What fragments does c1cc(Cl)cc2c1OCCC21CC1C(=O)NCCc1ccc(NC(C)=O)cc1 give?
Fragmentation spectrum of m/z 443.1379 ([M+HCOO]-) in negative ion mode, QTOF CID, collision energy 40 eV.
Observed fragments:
```
148.077(5) C9H10NO-
193.042(100) C11H10ClO-
219.022(3) C12H8ClO2-
236.048(9) C12H11ClNO2-
355.123(6) C20H20ClN2O2-
397.131(21) C22H22ClN2O3-
```
CCS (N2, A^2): 214.2
